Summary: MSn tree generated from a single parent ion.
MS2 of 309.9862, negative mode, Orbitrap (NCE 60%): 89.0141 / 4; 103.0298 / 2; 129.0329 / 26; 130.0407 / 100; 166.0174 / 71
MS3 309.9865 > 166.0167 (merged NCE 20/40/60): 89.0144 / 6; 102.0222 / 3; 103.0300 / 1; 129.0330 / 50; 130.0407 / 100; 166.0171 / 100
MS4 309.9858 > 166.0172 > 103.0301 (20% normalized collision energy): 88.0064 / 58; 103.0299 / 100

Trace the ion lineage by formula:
C11H5ClN3O6- -(C4O6)-> C7H5ClN3-
Q: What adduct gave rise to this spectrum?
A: [M-H]-
Q: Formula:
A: C11H6ClN3O6
Q: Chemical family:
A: Amino acids, peptides, and analogues
Q: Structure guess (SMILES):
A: N#Cc1cc(NC(=O)C(=O)O)c(Cl)c(NC(=O)C(=O)O)c1
Q: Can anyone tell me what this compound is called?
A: Lodoxamide
